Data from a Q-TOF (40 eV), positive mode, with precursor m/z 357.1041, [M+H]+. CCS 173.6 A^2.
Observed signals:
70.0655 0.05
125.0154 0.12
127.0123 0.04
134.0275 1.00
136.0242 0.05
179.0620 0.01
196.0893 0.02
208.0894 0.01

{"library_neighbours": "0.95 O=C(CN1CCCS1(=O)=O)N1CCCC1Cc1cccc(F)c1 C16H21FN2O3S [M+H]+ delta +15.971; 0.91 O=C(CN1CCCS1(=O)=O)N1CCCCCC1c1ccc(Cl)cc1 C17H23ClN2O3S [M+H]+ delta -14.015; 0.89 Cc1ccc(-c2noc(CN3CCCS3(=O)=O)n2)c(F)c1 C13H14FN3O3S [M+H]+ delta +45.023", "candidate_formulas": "C16H21ClN2O3S (+1.9 ppm), C18H22Cl2O3 (+6.2 ppm), C18H19ClF2O3 (-6.3 ppm), C9H17F5N4O3S (+7.5 ppm), C13H17ClN6O4 (-8.9 ppm); 114 CHNOPSFCl formulas within 10 ppm", "formula": "C16H21ClN2O3S", "precursor_ion": "C16H22ClN2O3S+", "fragments": "134.0275 C4H8NO2S+, 125.0154 C7H6Cl+, 70.0655 C4H8N+", "diagnostic_ions": "125.0154 = chlorobenzyl, 70.0655 = pyrrolinium (proline/pyrrolidine immonium)", "rdbe": "7", "smiles": "O=C(CN1CCCS1(=O)=O)N1CCCC1Cc1ccccc1Cl"}
